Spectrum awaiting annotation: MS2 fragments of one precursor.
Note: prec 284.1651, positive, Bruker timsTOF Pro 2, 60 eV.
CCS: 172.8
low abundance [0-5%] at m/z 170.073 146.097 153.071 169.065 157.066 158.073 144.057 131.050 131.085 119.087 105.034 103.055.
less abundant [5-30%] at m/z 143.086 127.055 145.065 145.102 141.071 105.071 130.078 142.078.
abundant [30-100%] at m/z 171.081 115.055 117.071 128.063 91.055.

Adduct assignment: [M+H]+. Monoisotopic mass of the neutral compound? 283.1572. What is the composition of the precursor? C18H22NO2+. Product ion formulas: 171.081 C12H11O+; 145.065 C10H9O+; 143.086 C11H11+; 128.063 C10H8+; 127.055 C10H7+; 117.071 C9H9+; 115.055 C9H7+; 91.055 C7H7+. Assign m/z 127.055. C10H7+. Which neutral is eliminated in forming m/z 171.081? C6H11NO. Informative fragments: 91.055 = benzyl/tropylium. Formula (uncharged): C18H21NO2. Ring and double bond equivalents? 9. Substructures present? amide; benzene ring; furan. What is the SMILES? O=C(Cc1coc2cc3c(cc12)CCC3)NC1CCCC1.
